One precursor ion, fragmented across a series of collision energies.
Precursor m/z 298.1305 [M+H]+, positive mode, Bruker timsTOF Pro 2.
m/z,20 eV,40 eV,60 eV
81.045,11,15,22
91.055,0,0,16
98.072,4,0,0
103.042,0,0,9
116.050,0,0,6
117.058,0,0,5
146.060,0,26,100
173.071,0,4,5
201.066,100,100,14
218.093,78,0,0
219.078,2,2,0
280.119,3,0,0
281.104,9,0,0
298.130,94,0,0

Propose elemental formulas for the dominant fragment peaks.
218.093 C11H12N3O2+, 201.066 C11H9N2O2+, 91.055 C7H7+, 81.045 C4H5N2+
Assigned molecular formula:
C15H15N5O2
Putative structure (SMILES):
COc1ccc(-c2cc(C(=O)NCc3ncc[nH]3)[nH]n2)cc1
